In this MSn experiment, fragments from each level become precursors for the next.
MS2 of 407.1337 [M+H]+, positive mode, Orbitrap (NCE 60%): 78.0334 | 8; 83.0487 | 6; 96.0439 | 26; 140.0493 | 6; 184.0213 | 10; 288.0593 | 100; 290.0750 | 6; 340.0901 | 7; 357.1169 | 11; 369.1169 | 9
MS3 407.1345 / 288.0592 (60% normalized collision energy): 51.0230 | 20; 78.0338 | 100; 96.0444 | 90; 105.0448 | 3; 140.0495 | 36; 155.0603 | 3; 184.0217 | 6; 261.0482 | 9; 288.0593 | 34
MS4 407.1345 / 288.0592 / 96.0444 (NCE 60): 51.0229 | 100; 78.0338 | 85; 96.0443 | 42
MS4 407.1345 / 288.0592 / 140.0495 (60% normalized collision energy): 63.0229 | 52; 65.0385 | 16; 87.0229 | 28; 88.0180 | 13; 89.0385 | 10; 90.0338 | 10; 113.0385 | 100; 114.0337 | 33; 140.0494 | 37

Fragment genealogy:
C22H20FN4OS+, minus C5H10FNO gives C17H10N3S+
Elemental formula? C22H19FN4OS. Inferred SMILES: OCC1(F)CCN(c2nc(-c3ccccn3)nc3scc(-c4ccccc4)c23)C1.
